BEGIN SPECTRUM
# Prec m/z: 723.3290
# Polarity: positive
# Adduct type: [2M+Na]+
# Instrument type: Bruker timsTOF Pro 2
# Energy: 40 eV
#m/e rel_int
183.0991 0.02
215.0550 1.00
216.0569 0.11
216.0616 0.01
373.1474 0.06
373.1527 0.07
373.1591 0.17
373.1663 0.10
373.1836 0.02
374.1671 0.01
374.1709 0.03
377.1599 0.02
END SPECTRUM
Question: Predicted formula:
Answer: C15H22N6O4
Question: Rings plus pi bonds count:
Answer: 8
Question: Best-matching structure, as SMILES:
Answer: CCOC(=O)N1CCN(Cc2nc3c([nH]2)c(=O)n(C)c(=O)n3C)CC1
Question: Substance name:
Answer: ethyl 4-[(1,3-dimethyl-2,6-dioxo-2,3,6,7-tetrahydro-1H-purin-8-yl)methyl]piperazine-1-carboxylate
